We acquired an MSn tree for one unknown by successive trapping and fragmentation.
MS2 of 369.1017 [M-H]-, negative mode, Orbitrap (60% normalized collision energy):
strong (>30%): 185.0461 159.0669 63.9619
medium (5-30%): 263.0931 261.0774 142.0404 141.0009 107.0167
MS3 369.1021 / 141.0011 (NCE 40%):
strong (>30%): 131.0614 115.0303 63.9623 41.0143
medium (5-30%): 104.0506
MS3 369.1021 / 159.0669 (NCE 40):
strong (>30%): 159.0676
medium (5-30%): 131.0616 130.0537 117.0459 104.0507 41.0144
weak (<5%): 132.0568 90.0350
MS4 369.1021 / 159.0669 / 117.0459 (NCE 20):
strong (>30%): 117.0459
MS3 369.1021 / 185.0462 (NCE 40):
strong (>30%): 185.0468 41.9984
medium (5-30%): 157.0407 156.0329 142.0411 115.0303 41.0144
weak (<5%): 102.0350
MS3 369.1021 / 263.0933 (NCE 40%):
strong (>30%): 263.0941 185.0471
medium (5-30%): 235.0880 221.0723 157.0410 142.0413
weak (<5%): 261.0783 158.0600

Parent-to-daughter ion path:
C18H17N4O3S-, minus C12H12N4O gives C6H5O2S-
C18H17N4O3S-, minus C10H10O3S gives C8H7N4-, minus CH2N2 gives C7H5N2-
C18H17N4O3S-, minus C9H12O2S gives C9H5N4O-
C18H17N4O3S-, minus C3H6O2S gives C15H11N4O-
Which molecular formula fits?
C18H18N4O3S
Top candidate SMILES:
CC(C)S(=O)(=O)c1ccccc1C(=O)Nc1cccc(-c2ncn[nH]2)c1
